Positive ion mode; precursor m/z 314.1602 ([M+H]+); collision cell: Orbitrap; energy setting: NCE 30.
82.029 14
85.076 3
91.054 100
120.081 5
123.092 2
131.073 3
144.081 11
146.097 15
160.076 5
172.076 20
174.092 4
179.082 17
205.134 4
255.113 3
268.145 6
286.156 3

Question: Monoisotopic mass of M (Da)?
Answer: 313.1539
Question: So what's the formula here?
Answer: C16H19N5O2
Question: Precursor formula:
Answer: C16H20N5O2+
Question: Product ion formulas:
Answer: 172.076 C11H10NO+; 146.097 C10H12N+; 91.054 C7H7+
Question: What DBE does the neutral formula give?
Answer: 10
Question: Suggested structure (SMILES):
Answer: Cn1cc(C(=O)NCC2CC(=O)N(Cc3ccccc3)C2)nn1
